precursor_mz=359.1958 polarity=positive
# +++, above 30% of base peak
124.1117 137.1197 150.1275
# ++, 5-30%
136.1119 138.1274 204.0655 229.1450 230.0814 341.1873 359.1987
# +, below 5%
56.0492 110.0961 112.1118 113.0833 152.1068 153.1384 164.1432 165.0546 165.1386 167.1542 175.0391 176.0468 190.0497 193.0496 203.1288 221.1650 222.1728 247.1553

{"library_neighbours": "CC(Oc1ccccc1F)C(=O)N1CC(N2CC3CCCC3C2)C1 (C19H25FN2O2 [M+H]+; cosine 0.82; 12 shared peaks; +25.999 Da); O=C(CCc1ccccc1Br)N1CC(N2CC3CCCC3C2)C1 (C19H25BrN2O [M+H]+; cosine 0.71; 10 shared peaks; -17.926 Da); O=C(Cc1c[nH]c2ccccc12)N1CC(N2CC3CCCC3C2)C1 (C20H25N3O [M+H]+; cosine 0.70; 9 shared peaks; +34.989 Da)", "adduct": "[M+H]+", "formula": "C20H26N2O4", "precursor_ion": "C20H27N2O4+", "rdbe": "9", "groups": "amide, tertiary amine, benzene ring, pyrrolidine", "smiles": "CC(Oc1ccc2c(c1)OCO2)C(=O)N1CC(N2CC3CCCC3C2)C1", "instrument": "Orbitrap ID-X", "collision_energy": "NCE 30"}
